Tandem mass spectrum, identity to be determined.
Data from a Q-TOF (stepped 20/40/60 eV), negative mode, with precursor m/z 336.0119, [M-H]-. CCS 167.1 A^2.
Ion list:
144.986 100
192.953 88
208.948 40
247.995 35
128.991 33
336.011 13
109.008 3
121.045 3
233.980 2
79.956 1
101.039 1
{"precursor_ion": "C12H12ClFNO5S-", "formula": "C12H13ClFNO5S", "rdbe": "6", "groups": "carboxylic acid; sulfonamide; benzene ring; morpholine; aryl fluoride; aryl chloride", "smiles": "CC1OCCN(S(=O)(=O)c2ccc(F)c(Cl)c2)C1C(=O)O"}
